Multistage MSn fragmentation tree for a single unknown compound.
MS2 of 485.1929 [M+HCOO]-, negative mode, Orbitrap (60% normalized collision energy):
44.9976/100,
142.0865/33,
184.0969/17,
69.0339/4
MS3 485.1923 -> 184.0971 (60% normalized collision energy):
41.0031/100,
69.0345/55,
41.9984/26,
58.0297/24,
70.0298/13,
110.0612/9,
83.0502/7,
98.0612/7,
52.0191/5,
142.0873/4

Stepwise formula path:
C25H29N2O8- -(C16H15NO5)-> C9H14NO3-
formula	C24H28N2O6
smiles	COCCCNC(=O)C1CCC(=O)N(c2ccc3c(c2)OCO3)C1c1ccc(OC)cc1
name	1-(2H-1,3-BENZODIOXOL-5-YL)-2-(4-METHOXYPHENYL)-N-(3-METHOXYPROPYL)-6-OXOPIPERIDINE-3-CARBOXAMIDE
